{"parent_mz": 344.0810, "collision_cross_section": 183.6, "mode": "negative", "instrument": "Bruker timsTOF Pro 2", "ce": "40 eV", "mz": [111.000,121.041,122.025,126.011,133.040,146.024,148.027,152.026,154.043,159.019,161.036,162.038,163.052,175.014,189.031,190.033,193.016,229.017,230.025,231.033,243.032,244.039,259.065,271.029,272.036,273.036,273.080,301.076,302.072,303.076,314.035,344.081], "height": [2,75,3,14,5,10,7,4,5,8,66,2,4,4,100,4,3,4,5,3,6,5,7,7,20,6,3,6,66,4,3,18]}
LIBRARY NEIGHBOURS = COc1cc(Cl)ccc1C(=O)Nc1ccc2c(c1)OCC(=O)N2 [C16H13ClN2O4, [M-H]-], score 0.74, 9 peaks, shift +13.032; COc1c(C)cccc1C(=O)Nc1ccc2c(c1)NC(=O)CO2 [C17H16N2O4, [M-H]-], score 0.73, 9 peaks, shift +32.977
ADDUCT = [M-H]-
NEUTRAL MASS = 345.0880
CANDIDATE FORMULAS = C17H16ClN3O3 (+0.7 ppm), C13H14F3N5OS (+3.4 ppm), C10H12F5N5O3 (+6.5 ppm), C10H19NO12 (-7.1 ppm), C13H20ClN5S2 (+9.9 ppm); 85 CHNOPSFCl formulas within 10 ppm
FORMULA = C17H16ClN3O3
PRECURSOR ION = C17H15ClN3O3-
FRAGMENTS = 302.072 C15H13ClN3O2-; 189.031 C9H5N2O3-; 161.036 C8H5N2O2-; 126.011 C6H5ClN-; 121.041 C6H5N2O-
SMILES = CCNc1ccc(Cl)cc1C(=O)Nc1ccc2c(c1)OCC(=O)N2
